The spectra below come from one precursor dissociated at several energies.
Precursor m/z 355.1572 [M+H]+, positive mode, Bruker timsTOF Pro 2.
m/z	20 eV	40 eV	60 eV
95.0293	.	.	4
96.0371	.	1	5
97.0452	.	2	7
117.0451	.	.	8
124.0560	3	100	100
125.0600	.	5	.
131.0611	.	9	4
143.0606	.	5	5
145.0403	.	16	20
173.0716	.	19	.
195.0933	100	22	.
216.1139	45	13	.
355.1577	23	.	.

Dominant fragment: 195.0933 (C10H12FN2O+) at low energy, 124.0560 (C7H7FN+) at high energy.
What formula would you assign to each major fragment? 195.0933 C10H12FN2O+; 124.0560 C7H7FN+
Deduce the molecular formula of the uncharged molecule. C19H19FN4O2
Elucidated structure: CN(CCC(=O)Nc1ccccc1C#N)CC(=O)Nc1cccc(F)c1
